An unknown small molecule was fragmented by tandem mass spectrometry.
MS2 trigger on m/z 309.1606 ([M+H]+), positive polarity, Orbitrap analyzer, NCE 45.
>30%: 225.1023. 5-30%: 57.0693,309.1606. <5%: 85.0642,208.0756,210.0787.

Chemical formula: C19H20N2O2
Annotated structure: Cc1c(NC(=O)CC(C)C)cccc1-c1nc2ccccc2o1
